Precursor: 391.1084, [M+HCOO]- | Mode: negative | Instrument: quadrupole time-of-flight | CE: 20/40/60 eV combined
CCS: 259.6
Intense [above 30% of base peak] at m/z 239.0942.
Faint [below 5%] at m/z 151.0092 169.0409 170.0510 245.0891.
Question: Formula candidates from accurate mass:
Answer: C16H18N4O3S (+0.7 ppm), C17H11FN8 (+3.3 ppm), C12H26O7S2 (-5.2 ppm), C8H14F4N8O3 (-6.7 ppm), C15H21Cl2FN4 (-7.3 ppm); 88 CHNOPSFCl formulas within 10 ppm
Question: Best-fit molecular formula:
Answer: C16H18N4O3S
Question: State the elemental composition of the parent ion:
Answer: C17H19N4O5S-
Question: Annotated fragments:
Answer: 239.0942 C13H11N4O-
Question: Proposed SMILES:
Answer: Cc1ccc2c(c1)c1nc(C3CC3)nn1c(=O)n2CCS(C)(=O)=O
